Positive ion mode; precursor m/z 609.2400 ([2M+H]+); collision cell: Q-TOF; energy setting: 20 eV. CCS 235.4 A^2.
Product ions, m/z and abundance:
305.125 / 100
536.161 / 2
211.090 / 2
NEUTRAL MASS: 304.1172
FORMULA: C14H16N4O4
SMILES: Cc1nn(CC(=O)N2CCC(Oc3ccncc3)C2)c(=O)o1
